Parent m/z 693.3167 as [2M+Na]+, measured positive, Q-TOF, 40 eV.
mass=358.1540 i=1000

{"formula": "C20H21N3O2"}
